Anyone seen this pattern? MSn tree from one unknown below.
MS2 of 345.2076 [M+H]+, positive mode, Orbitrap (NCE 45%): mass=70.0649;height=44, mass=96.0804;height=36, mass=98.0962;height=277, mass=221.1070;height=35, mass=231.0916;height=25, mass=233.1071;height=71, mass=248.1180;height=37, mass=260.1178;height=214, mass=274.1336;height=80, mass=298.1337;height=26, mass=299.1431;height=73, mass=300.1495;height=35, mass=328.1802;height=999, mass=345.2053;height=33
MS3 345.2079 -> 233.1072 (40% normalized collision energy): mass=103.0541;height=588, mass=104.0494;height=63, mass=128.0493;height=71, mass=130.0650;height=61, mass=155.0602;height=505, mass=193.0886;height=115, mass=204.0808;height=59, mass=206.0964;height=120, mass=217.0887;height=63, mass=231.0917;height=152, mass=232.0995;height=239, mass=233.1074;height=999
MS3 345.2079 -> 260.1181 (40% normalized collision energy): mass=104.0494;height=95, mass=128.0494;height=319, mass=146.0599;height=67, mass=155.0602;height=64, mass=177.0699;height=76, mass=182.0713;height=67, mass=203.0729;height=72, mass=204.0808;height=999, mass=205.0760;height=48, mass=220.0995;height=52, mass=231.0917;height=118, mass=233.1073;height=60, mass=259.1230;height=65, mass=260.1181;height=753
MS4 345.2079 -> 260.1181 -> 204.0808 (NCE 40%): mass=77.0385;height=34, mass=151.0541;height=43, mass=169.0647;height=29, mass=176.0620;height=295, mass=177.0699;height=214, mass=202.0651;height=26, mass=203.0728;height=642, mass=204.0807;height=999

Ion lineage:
C22H25N4+ -(C6H12N2)-> C16H13N2+
C22H25N4+ -(C5H11N)-> C17H14N3+ -(C2H4N2)-> C15H10N+
FORMULA: C22H24N4
SMILES: NCC1CCN(c2cnc(-c3ccccc3)c(-c3ccccc3)n2)CC1
NAME: 1-(5,6-DIPHENYL-2-PYRAZINYL)-4-PIPERIDINEMETHANAMINE
